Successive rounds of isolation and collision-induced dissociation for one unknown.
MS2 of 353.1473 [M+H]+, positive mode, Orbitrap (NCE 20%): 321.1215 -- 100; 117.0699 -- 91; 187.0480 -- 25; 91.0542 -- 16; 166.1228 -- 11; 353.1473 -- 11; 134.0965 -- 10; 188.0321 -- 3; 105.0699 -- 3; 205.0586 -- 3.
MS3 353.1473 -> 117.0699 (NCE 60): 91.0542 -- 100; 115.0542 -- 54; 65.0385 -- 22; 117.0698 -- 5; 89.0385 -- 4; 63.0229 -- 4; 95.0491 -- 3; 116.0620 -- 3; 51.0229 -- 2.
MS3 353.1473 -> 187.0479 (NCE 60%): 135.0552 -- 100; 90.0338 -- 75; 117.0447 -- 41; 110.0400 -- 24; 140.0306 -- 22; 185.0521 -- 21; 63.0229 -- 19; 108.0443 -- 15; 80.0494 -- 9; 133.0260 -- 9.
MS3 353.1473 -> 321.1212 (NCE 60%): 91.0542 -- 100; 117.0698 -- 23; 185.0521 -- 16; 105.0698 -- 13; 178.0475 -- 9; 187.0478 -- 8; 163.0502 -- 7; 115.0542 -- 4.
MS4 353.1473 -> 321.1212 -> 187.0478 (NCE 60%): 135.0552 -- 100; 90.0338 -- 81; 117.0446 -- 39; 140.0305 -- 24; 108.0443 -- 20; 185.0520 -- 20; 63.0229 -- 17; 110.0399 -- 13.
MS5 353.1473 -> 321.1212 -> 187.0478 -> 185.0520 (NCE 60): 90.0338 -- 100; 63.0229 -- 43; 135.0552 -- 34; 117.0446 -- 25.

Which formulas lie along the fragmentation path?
C18H20F3N2O2+ -(C9H11F3N2O2)-> C9H9+
C18H20F3N2O2+ -(C10H14O2)-> C8H6F3N2+
C18H20F3N2O2+ -(CH4O)-> C17H16F3N2O+ -(C9H10O)-> C8H6F3N2+
Formula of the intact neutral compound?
C18H19F3N2O2
Structure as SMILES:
COCC(Cc1ccccc1)NC(=O)Cc1cccc(C(F)(F)F)n1
